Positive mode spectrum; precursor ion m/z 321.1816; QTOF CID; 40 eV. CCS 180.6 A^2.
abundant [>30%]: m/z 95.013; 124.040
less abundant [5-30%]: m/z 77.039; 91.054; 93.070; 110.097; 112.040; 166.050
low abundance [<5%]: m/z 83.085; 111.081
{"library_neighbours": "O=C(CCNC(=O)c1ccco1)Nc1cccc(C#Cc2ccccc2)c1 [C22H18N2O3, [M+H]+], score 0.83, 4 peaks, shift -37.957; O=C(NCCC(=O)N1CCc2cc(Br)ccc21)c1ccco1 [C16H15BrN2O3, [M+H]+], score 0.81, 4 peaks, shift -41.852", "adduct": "[M+H]+", "formula": "C17H24N2O4", "groups": "amide; furan", "smiles": "C(=O)(CCNC(=O)c1ccco1)NC1CC(OCC)C12CCC2", "name": "N-{3-ethoxyspiro[3.3]heptan-1-yl}-3-[(furan-2-yl)formamido]propanamide"}
